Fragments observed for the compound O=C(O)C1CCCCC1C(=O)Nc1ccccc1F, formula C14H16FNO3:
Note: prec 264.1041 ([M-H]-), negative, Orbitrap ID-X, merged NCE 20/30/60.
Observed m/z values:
90.034(12)
109.065(15)
110.041(83)
153.055(100)
200.107(2)
264.103(22)
